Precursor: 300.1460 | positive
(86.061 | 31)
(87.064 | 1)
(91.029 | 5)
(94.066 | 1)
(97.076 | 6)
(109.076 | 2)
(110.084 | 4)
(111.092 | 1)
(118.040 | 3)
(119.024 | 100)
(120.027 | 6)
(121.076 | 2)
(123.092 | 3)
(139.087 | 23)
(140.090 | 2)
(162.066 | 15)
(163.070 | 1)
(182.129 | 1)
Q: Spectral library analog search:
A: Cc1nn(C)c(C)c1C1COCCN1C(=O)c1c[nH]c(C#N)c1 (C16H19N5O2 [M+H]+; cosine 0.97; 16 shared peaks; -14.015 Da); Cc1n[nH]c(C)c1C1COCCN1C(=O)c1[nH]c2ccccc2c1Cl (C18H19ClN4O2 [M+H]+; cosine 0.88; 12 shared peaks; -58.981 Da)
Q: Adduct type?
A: [M+H]+
Q: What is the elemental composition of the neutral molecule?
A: C15H17N5O2
Q: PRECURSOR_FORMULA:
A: C15H18N5O2+
Q: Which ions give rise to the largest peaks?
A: 162.066 C8H8N3O+, 139.087 C7H11N2O+, 119.024 C6H3N2O+, 110.084 C6H10N2+, 97.076 C5H9N2+, 91.029 C5H3N2+, 86.061 C4H8NO+
Q: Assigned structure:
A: Cc1n[nH]c(C)c1C1COCCN1C(=O)c1c[nH]c(C#N)c1
Q: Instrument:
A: Bruker timsTOF Pro 2
Q: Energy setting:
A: 40 eV
Q: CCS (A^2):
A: 178.9
